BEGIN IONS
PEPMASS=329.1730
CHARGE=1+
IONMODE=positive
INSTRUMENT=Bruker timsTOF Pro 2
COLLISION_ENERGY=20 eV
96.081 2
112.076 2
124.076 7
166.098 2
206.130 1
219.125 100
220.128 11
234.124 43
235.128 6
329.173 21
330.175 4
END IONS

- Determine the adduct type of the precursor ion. [M+H]+
- Give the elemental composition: C16H20N6O2
- Identify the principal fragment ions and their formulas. 234.124 C12H16N3O2+; 219.125 C11H15N4O+; 124.076 C7H10NO+
- Annotation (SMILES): O=C(Nc1ncccn1)C1CCN(Cc2noc(C3CC3)n2)CC1
